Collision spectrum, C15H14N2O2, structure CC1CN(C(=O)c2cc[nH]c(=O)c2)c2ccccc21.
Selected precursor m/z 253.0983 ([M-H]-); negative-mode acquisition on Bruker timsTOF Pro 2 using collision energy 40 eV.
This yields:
| m/z | Relative | label |
| --- | --- | --- |
| 93.0226 | 1000 | C5H3NO- |
| 94.0303 | 173 | C5H4NO- |
| 116.0529 | 86 | C8H6N- |
| 130.0662 | 32 | C9H8N- |
| 237.0668 | 74 | C14H9N2O2- |
| 253.0991 | 49 | C15H13N2O2- |
Ion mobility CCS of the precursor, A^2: 165.2
